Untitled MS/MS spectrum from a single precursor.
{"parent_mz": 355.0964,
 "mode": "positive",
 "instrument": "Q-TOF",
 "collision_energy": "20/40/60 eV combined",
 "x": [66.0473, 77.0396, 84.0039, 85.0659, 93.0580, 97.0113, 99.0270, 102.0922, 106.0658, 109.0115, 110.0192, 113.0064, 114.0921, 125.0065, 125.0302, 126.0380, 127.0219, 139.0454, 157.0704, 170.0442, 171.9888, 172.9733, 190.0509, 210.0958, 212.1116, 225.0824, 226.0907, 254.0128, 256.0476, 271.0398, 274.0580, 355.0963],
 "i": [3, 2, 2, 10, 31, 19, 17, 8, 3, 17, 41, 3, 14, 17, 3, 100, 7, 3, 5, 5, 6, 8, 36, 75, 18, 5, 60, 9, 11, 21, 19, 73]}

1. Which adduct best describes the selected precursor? [M+H]+
2. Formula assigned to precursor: C13H21F2N2O3S2+
3. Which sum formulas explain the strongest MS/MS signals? 274.0580 C11H16NO3S2+; 271.0398 C8H13F2N2O2S2+; 254.0128 C8H10F2NO2S2+; 114.0921 C6H12NO+; 85.0659 C5H9O+
4. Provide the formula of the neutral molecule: C13H20F2N2O3S2
5. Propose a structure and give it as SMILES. CC(C)(C)C(=O)NCCc1ccc(S(=O)(=O)NCC(F)F)s1
